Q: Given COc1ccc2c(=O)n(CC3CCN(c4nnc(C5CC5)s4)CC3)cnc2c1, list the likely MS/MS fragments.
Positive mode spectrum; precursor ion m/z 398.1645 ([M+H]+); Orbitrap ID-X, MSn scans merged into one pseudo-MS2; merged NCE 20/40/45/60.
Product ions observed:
222.106:100[C11H16N3S+] 398.164:87[C20H24N5O2S+] 154.043:28[C6H8N3S+] 125.017:23[C5H5N2S+] 177.066:5[C9H9N2O2+] 69.070:4[C5H9+] 81.070:4[C6H9+] 162.055:4 67.042:3[C4H5N+] 168.059:3[C7H10N3S+] 194.075:3[C9H12N3S+] 71.990:3 142.043:3[C5H8N3S+] 79.054:2[C6H7+] 128.053:2 59.990:2
